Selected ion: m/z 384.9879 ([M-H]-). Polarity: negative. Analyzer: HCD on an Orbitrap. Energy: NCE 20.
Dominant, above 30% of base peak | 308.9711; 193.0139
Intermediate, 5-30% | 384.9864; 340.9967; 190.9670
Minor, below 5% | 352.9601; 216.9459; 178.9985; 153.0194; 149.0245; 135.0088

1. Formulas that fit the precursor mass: C9H13F3O9S2 (-0.3 ppm), C15H15Cl2F3S2 (+1.9 ppm), C16H12Cl2O7 (-2.2 ppm), C13H12Cl2N6S2 (+2.6 ppm), C14H11Cl2F3O5 (+4.2 ppm); 114 CHNOPSFCl formulas within 5 ppm
2. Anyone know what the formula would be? C16H12Cl2O7
3. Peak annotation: 340.9967 C15H11Cl2O5-; 308.9711 C14H7Cl2O4-; 190.9670 C7H5Cl2O2-
4. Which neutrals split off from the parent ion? CO2 (carbon dioxide) to 340.9967
5. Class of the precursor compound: Benzophenones
6. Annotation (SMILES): COc1c(Cl)c(C)c(Cl)c(O)c1C(=O)c1c(O)cc(O)cc1C(=O)O
